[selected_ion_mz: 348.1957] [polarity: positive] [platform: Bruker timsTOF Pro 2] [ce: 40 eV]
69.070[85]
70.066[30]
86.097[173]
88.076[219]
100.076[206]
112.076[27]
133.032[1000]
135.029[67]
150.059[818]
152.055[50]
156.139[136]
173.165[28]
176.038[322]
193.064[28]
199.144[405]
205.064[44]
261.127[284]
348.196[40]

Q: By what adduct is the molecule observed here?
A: [M+H]+
Q: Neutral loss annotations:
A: C4H9NO (morpholine) to 261.127
Q: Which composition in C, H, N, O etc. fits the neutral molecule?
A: C15H29N3O4S
Q: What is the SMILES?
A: CC(C)C(CNC(=O)NCC1CCS(=O)(=O)C1)N1CCOCC1
